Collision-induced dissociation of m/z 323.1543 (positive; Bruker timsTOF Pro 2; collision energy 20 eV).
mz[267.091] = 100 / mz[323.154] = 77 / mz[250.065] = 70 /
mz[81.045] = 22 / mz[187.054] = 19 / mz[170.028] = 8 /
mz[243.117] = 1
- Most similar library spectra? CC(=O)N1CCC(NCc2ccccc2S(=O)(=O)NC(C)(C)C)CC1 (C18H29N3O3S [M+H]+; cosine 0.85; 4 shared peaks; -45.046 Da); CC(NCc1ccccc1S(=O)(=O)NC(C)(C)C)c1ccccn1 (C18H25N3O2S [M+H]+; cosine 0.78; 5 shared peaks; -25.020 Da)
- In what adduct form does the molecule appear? [M+H]+
- Elemental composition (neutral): C15H22N4O2S
- Observed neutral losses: C4H8 (butene) to 267.091
- Candidate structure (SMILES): CC(C)(C)NS(=O)(=O)c1ccccc1CNCc1cc[nH]n1
